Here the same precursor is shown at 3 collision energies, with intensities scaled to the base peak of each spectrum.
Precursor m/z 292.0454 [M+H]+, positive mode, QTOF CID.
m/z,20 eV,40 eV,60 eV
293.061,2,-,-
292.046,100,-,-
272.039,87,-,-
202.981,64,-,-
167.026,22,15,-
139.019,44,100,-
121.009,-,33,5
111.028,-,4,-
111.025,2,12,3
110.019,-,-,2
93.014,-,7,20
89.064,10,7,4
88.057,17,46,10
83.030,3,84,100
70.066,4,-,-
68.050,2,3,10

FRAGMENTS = 272.039 C11H11FNO4S+; 202.981 C7H4FO4S+; 139.019 C7H4FO2+; 111.025 C6H4FO+; 93.014 C6H2F+; 89.064 C4H8FN+; 88.057 C4H7FN+; 68.050 C4H6N+
FORMULA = C11H11F2NO4S
NAME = 2-fluoro-4-{[(3R)-3-fluoropyrrolidin-1-yl]sulfonyl}benzoic acid
SMILES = FC1CCN(S(=O)(=O)c2ccc(C(=O)O)c(F)c2)C1
